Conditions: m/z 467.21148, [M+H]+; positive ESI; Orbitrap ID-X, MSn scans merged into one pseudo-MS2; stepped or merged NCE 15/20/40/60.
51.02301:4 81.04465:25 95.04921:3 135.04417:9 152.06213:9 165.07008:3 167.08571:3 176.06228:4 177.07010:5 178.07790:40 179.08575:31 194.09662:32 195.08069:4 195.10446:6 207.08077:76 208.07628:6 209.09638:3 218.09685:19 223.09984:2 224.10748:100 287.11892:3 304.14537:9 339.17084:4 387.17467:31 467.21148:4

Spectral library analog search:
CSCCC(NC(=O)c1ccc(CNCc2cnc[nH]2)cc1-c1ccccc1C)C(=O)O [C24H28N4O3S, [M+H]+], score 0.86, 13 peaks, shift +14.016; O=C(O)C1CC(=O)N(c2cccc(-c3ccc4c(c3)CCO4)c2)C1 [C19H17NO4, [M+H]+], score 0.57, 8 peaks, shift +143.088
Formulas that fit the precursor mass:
C19H29F3N4O6 (+0.6 ppm), C25H30N4O3S (+0.7 ppm), C25H28ClFN6 (-1.3 ppm), C15H31N8O7P (-2.4 ppm), C16H31ClN8O6 (-2.8 ppm); 116 CHNOPSFCl formulas within 5 ppm
Elemental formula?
C25H30N4O3S
Formula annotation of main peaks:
224.10748 C15H14NO+; 207.08077 C15H11O+; 194.09662 C14H12N+; 179.08575 C14H11+; 178.07790 C14H10+
Any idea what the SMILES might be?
c1(-c2cc(CNCc3cnc[nH]3)ccc2C(=O)NC(CCSC)C(=O)OC)ccccc1C
